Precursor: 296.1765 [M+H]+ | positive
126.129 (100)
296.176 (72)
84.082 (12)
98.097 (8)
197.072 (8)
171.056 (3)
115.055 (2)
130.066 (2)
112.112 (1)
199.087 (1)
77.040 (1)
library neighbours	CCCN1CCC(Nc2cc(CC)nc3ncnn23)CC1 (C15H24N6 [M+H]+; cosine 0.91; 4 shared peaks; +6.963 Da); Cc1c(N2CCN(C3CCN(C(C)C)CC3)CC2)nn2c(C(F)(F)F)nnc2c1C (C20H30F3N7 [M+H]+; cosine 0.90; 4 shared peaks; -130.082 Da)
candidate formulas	C15H22FN3O2 (-1.3 ppm), C10H23ClFN7 (+1.6 ppm), C18H21N3O (+2.6 ppm); 14 CHNOPSFCl formulas within 10 ppm
formula	C18H21N3O
fragments	197.072 C12H9N2O+, 126.129 C8H16N+, 98.097 C6H12N+, 84.082 C5H10N+
diagnostic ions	84.082 = tetrahydropyridinium (piperidine type)
smiles	CC1CCN(CCn2cc(C#N)c(=O)c3ccccc32)CC1
instrument	Bruker timsTOF Pro 2
collision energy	stepped 20/40/60 eV
ccs	170.5
